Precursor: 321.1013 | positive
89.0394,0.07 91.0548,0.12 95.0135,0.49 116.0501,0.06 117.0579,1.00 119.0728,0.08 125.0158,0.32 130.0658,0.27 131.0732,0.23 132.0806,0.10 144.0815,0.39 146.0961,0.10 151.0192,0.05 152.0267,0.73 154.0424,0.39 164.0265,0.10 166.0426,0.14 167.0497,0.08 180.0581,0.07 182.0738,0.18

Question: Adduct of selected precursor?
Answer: [M+H]+
Question: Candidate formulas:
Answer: C13H18ClFN2O4 (+0.3 ppm), C11H14F2N4O5 (+2.5 ppm), C16H17ClN2O3 (+3.9 ppm), C12H21ClF3O2P (+6.4 ppm), C13H21ClN2O3S (-6.6 ppm); 71 CHNOPSFCl formulas within 10 ppm
Question: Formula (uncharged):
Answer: C16H17ClN2O3
Question: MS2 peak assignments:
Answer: 154.0424 C8H9ClN+, 152.0267 C8H7ClN+, 144.0815 C10H10N+, 131.0732 C9H9N+, 130.0658 C9H8N+, 125.0158 C7H6Cl+, 117.0579 C8H7N+, 95.0135 C5H3O2+
Question: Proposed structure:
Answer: O=C(NCc1cc(Cl)ccc1N1CCOCC1)c1ccco1
Question: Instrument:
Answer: Bruker timsTOF Pro 2
Question: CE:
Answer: 60 eV
